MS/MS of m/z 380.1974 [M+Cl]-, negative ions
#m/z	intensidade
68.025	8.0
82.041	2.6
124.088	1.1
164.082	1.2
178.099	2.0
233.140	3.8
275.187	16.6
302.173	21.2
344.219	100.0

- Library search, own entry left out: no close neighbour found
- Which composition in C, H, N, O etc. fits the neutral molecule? C17H27N7O
- Which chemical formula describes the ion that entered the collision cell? C17H27ClN7O-
- Suggested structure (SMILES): CC(C(=O)Nc1ccnn1C(C)C)N1CCCC(Cn2cncn2)C1
- MS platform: Bruker timsTOF Pro 2
- CE: 40 eV
- CCS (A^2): 189.7
